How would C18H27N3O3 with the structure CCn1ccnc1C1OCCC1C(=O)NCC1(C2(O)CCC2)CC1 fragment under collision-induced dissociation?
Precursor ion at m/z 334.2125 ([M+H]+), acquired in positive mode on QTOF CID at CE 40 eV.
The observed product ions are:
mass=79.0546 i=52 id=C6H7+
mass=91.0545 i=41 id=C7H7+
mass=97.0287 i=62 id=C5H5O2+
mass=97.0764 i=47 id=C5H9N2+
mass=107.0859 i=46 id=C8H11+
mass=121.0766 i=84 id=C7H9N2+
mass=123.0556 i=41 id=C6H7N2O+
mass=125.0716 i=109 id=C6H9N2O+
mass=136.1002 i=63 id=C8H12N2+
mass=137.1081 i=187 id=C8H13N2+
mass=149.1081 i=210 id=C9H13N2+
mass=163.0871 i=45 id=C9H11N2O+
mass=167.1185 i=1000 id=C9H15N2O+
mass=175.0872 i=63 id=C10H11N2O+
mass=192.1140 i=38 id=C10H14N3O+
mass=193.0982 i=719 id=C10H13N2O2+
